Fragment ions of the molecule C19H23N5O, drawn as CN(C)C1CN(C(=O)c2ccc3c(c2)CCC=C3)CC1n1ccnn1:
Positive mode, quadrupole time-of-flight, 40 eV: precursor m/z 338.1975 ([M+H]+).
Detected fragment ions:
SHORT at m/z 109.077 [C6H9N2+].
MEDIUM at m/z 127.055 [C10H7+]; 128.063 [C10H8+]; 129.071 [C10H9+].
TALL at m/z 157.066 [C11H9O+].
CCS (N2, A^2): 186.2
